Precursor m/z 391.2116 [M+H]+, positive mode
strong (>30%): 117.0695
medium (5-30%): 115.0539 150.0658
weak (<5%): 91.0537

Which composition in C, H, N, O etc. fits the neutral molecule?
C23H26N4O2
Note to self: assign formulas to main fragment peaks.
150.0658 C7H8N3O+; 117.0695 C9H9+; 115.0539 C9H7+
Suggested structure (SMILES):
Cc1cn2nc(OCC3CCN(C(=O)C4(c5ccccc5)CC4)CC3)ccc2n1
Instrument:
Orbitrap ID-X
Collision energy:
NCE 60%
